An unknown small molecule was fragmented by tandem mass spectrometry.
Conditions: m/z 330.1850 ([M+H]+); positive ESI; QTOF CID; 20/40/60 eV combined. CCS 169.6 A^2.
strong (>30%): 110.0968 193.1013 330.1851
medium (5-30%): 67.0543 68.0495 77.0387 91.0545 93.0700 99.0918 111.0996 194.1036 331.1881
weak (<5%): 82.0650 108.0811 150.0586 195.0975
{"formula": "C15H27N3O3S", "smiles": "CS(=O)(=O)CCN1CCN(C(=O)C2CCC(C3CC3)N2)CC1"}
